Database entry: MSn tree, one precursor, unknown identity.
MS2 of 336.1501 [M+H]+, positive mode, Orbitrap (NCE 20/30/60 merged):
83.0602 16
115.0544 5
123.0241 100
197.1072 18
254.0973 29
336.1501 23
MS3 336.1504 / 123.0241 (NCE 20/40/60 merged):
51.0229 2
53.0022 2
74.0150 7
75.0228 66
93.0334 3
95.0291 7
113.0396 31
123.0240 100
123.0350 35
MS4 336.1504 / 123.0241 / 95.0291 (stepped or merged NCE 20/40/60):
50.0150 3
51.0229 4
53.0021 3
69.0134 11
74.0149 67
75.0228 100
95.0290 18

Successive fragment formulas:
C20H19FN3O+, minus C13H15N3 gives C7H4FO+, minus CO gives C6H4F+
Molecular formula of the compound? C20H18FN3O. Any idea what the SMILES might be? Cn1cc(C2CN(C(=O)c3ccccc3F)Cc3ccccc32)cn1.
